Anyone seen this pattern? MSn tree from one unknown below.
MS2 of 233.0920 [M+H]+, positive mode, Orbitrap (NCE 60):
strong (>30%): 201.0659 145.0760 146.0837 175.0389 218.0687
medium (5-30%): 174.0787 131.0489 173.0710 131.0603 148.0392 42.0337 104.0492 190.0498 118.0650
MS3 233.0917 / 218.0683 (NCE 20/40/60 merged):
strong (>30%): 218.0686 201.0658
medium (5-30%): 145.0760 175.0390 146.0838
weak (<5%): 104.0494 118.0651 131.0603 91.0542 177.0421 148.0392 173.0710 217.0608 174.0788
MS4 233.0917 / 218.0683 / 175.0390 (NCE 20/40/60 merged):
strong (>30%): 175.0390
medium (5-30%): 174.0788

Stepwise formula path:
C12H13N2O3+, minus CH3 gives C11H10N2O3+, minus CH3N2 gives C10H7O3+
Formula	C12H12N2O3
Smiles	COc1ccc(C(=O)O)cc1-c1ccn(C)n1
Name	4-methoxy-3-(1-methyl-1H-pyrazol-3-yl)benzoic acid
